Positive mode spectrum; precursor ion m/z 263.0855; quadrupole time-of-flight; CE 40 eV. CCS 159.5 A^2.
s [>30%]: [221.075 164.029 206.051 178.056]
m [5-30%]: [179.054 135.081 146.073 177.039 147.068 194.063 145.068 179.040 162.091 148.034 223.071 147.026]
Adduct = [M+H]+
Neutral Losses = C2H2O (ketene) to 221.075
Formula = C13H14N2O2S
Smiles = c1(OC)ccc(-c2nc(NC(C)=O)sc2C)cc1
